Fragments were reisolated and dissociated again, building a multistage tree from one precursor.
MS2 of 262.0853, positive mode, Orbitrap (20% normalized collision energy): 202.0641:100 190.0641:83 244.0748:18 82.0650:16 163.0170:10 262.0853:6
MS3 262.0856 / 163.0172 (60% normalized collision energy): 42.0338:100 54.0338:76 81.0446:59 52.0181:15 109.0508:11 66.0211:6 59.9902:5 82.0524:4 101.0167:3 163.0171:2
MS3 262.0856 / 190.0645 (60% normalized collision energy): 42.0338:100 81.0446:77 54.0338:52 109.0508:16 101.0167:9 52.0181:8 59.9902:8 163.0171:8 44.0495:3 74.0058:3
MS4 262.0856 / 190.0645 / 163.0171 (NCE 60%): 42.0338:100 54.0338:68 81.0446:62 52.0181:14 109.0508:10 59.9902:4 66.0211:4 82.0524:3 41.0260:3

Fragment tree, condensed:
C9H16N3O4S+, minus C3H4O2 gives C6H12N3O2S+
1. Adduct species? [M+H]+
2. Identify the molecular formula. C9H15N3O4S
3. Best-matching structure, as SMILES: CCN(CCC(=O)O)S(=O)(=O)c1cn(C)cn1
